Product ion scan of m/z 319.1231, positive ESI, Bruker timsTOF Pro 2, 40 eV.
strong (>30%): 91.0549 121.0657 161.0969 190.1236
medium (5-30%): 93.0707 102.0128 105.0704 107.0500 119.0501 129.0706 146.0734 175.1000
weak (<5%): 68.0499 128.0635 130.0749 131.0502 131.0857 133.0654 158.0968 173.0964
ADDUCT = [M+H]+
NEUTRAL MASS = 318.1150
FRAGMENTS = 190.1236 C12H16NO+, 161.0969 C11H13O+, 121.0657 C8H9O+
DIAGNOSTIC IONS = 91.0549 = benzyl/tropylium
FORMULA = C15H18N4O2S
SMILES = COc1ccccc1C1CCCN1CC(=O)Nc1nncs1
NAME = 2-[2-(2-methoxyphenyl)pyrrolidin-1-yl]-N-(1,3,4-thiadiazol-2-yl)acetamide
